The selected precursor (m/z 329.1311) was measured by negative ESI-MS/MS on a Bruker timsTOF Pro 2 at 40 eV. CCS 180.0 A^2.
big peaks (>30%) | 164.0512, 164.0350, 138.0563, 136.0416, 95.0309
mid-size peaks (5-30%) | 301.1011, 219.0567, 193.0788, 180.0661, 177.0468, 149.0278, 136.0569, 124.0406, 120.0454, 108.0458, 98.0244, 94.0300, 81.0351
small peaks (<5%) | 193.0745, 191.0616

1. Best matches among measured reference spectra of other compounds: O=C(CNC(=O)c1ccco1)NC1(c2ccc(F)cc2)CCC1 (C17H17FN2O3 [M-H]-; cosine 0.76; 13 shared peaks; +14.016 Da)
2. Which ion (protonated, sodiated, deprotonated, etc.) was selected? [M-H]-
3. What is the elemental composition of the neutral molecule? C18H19FN2O3
4. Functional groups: amide; benzene ring; furan; aryl fluoride
5. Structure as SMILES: Cc1occc1C(=O)NCC(=O)NC1(c2ccc(F)cc2)CCC1
